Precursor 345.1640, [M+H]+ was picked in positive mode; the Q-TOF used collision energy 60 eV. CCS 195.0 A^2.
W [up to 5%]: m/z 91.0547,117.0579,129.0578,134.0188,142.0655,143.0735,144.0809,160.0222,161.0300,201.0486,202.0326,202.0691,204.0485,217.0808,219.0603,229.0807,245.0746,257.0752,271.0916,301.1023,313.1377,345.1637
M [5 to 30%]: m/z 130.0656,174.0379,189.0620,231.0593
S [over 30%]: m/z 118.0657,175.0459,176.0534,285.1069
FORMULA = C19H24N2O2S
RDBE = 9
SMILES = CCCC1(CO)CCN(C(=O)c2ccc(-c3ccncc3C)s2)C1
